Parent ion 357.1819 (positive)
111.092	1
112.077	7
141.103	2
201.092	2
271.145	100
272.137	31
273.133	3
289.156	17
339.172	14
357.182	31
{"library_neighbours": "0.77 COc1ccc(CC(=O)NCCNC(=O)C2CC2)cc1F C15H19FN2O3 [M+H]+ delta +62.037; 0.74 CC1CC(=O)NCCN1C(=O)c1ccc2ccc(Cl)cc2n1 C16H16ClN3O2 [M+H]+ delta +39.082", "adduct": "[M+H]+", "neutral_mass": "356.1736", "formula": "C20H24N2O4", "smiles": "O=C(COc1ccc2oc3c(c2c1)CCCC3)NCCNC(=O)C1CC1", "name": "N-[2-(cyclopropylformamido)ethyl]-2-{8-oxatricyclo[7.4.0.0,2,7]trideca-1(9),2,4,6-tetraen-4-yloxy}acetamide", "instrument": "Bruker timsTOF Pro 2", "collision_energy": "20 eV", "ccs": "197.8"}
